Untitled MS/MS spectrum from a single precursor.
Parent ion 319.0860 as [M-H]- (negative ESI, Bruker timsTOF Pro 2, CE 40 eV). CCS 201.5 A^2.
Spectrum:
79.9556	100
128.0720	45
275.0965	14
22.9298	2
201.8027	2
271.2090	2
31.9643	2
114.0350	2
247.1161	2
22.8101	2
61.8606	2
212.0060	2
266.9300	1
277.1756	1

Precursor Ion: C16H16ClN2O3-
Fragments: 275.0965 C15H16ClN2O-
Neutral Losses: CO2 (carbon dioxide) to 275.0965
Formula: C16H17ClN2O3
Smiles: CC(c1ccc(Cl)cc1)N(Cc1nc(C(=O)O)co1)C1CC1
